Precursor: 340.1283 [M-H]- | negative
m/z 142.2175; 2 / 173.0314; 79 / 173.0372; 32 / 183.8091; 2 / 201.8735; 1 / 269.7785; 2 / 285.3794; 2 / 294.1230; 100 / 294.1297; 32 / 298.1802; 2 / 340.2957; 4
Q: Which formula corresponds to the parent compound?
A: C16H18F3N3O2
Q: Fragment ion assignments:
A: 294.1230 C15H15F3N3-
Q: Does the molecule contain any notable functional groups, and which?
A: amide; alcohol; benzene ring; pyrazole; trifluoromethyl
Q: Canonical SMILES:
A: C(CO)C(NC(=O)c1cnn(CC)c1)c1cccc(C(F)(F)F)c1
Q: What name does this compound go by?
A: 1-ethyl-N-{3-hydroxy-1-[3-(trifluoromethyl)phenyl]propyl}-1H-pyrazole-4-carboxamide
Q: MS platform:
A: Bruker timsTOF Pro 2
Q: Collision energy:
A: 20 eV
Q: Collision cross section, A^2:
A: 201.2
